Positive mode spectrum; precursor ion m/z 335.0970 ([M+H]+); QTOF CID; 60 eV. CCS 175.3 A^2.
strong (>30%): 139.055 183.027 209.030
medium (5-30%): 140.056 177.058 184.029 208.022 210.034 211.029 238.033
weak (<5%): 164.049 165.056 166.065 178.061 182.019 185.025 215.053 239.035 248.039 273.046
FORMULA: C18H14N4OS
SMILES: c1(C(=O)Nc2ccn(C)n2)ccccc1Sc1ccccc1C#N
